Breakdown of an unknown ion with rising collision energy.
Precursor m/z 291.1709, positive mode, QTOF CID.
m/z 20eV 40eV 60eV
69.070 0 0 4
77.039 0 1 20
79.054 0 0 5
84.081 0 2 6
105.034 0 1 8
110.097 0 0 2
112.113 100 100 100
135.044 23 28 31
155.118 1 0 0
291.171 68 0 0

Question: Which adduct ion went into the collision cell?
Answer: [M+H]+
Question: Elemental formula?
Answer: C16H22N2O3
Question: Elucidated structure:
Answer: C(=O)(NCc1ccc2c(c1)OCO2)C(C)N1CCCCC1
